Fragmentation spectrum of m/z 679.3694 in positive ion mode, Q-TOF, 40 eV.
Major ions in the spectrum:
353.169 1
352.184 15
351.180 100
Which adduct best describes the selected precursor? [2M+Na]+. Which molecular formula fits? C18H24N4O2.
